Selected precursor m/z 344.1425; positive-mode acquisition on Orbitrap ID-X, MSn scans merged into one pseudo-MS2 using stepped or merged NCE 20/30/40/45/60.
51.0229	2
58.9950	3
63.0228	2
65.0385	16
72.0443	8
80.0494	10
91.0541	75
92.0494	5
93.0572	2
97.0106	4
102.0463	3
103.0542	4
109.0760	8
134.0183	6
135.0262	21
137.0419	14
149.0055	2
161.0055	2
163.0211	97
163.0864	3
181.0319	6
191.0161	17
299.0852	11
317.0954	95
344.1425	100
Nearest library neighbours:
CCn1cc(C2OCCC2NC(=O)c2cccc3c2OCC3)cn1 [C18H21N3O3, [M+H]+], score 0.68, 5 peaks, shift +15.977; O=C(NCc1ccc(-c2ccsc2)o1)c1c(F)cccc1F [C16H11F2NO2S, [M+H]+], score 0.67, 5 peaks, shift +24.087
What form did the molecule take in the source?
[M+H]+
From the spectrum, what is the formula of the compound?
C18H21N3O2S
Moieties:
amide; pyridine; thiophene
What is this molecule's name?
N2,N2-DIMETHYL-N5-[(PYRIDIN-4-YL)METHYL]-4,5,6,7-TETRAHYDRO-1-BENZOTHIOPHENE-2,5-DICARBOXAMIDE
2D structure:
CN(C)C(=O)c1cc2c(s1)CCC(C(=O)NCc1ccncc1)C2
